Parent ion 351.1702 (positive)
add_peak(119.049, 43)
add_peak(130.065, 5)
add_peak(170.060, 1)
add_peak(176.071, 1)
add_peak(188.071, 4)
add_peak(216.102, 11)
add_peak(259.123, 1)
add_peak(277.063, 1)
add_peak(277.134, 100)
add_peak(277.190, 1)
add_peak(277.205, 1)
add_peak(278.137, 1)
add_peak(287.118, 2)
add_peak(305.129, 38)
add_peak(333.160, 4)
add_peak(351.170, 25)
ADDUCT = [M+H]+
FORMULA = C21H22N2O3
NEUTRAL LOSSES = C2H6O (ethanol) to 305.129
CLASS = Benzoic acids and derivatives
NAME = ethyl 3-indol-3-yl-2-[(4-methylphenyl)carbonylamino]propanoate
SMILES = CCOC(=O)C(Cc1c[nH]c2ccccc12)NC(=O)c1ccc(C)cc1
INSTRUMENT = Orbitrap ID-X
COLLISION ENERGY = 15% (normalized)
